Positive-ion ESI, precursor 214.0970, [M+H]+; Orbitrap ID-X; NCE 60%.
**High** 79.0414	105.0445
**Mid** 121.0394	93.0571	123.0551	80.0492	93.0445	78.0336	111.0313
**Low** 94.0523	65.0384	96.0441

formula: C12H11N3O
smiles: O=C(NNc1ccccc1)c1ccncc1
